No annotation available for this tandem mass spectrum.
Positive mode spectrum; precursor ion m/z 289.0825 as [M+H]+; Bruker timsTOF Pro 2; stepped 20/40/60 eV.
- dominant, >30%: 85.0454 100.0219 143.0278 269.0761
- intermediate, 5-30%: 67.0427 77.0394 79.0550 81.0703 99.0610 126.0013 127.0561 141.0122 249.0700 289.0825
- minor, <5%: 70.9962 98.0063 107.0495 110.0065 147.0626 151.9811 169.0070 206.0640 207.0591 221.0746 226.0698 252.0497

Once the [M+H]+ adduct is accounted for, M = 289.0825 - 1.0073 = 288.0752 Da.
Considering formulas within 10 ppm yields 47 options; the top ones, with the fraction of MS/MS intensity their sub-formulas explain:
C12H14F2N2O2S +2.8 ppm, 100%
C9H12F4N2O4 +6.6 ppm, 97%
C15H13FN2OS +6.8 ppm, 98%
Peak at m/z 249.0700: consistent with C12H13N2O2S+ from C12H14F2N2O2S, impossible for C15H13FN2OS.
Scoring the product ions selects C12H14F2N2O2S (mass error +2.8 ppm, RDBE 6).
Reading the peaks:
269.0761 C12H14FN2O2S+, loss of hydrogen fluoride (FH)
143.0278 C5H7N2OS+, loss of C7H8F2O
100.0219 C4H6NS+, loss of C8H9F2NO2
99.0610 C6H8F+, loss of C6H7FN2O2S
85.0454 C5H6F+, loss of C7H9FN2O2S
Which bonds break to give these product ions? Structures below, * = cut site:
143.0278 *Nc1csc(C(N)=O)c1
100.0219 *Nc1csc(*)c1
Record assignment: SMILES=NC(=O)c1cc(NC(=O)CC2CCCC2(F)F)cs1; formula=C12H14F2N2O2S
Mirror-image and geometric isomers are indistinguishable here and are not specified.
